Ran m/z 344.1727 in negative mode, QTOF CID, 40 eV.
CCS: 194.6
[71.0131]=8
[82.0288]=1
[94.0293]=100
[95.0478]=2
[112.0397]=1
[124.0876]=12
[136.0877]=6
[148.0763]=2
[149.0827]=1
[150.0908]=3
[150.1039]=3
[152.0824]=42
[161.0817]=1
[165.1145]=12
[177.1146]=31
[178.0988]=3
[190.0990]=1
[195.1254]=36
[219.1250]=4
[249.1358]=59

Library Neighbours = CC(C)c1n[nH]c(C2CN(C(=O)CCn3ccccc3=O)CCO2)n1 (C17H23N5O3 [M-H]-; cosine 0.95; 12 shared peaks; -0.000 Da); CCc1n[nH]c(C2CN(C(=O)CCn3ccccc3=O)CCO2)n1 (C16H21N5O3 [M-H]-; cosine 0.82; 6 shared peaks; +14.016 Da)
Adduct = [M-H]-
Candidate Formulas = C17H23N5O3 (-0.3 ppm), C10H29ClN7O2P (-2.6 ppm), C12H29ClFN5OS (+10.0 ppm); 36 CHNOPSFCl formulas within 10 ppm
Formula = C17H23N5O3
Fragments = 249.1358 C12H17N4O2-, 152.0824 C7H10N3O-, 94.0293 C5H4NO-
Groups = amide, pyridine, morpholine
Smiles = C(C)Cc1n[nH]c(C2CN(C(=O)CCn3ccccc3=O)CCO2)n1
